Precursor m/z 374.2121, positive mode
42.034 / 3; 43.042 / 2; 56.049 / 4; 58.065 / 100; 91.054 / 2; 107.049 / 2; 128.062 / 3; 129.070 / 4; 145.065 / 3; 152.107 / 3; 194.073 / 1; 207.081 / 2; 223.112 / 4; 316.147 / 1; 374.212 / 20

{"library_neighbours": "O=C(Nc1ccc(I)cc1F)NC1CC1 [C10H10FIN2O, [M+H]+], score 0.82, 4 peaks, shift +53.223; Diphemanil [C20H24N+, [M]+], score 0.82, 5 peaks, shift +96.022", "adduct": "[M+H]+", "formula": "C25H27NO2", "fragments": "223.112 C16H15O+, 152.107 C9H14NO+, 129.070 C10H9+, 58.065 C3H8N+, 56.049 C3H6N+", "smiles": "CCC(=C(c1ccc(O)cc1)c1ccc(OCCNC)cc1)c1ccccc1", "name": "Endoxifen", "instrument": "Orbitrap ID-X, MSn scans merged into one pseudo-MS2", "collision_energy": "merged NCE 20/30/40/60"}
